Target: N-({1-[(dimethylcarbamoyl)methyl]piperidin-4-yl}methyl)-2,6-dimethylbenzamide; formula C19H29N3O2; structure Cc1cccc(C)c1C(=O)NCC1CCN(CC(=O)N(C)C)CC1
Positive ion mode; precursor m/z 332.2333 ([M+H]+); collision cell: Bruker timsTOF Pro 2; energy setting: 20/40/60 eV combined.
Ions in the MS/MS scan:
77.039 <39> C6H5+; 79.055 <48> C6H7+; 103.055 <36> C8H7+; 105.070 <417> C8H9+; 133.065 <1000> C9H9O+; 183.150 <34> C10H19N2O+
259.181 <380> C16H23N2O+; 332.234 <549> C19H30N3O2+
